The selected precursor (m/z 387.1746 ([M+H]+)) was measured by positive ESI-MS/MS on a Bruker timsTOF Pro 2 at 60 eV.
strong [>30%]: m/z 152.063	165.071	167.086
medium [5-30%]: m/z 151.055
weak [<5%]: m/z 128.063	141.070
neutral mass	386.1664
precursor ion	C21H27N2O3S+
fragments	167.086 C13H11+, 165.071 C13H9+, 141.070 C11H9+
formula	C21H26N2O3S
rdbe	10
groups	alcohol; tertiary amine; benzene ring; piperazine
smiles	O=S1(=O)CC(O)C(N2CCN(C(c3ccccc3)c3ccccc3)CC2)C1
